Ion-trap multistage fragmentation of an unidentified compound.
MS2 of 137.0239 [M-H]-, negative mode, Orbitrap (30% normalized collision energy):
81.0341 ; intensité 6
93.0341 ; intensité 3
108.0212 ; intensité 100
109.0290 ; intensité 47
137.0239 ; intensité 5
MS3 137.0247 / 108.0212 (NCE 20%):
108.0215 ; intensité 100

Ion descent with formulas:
C7H5O3-, minus CHO gives C6H4O2-
Formula	C7H6O3
Class	Organic oxygen compounds > Organooxygen compounds > Carbonyl compounds
Name	2,5-Dihydroxybenzaldehyde
Smiles	O=Cc1cc(O)ccc1O
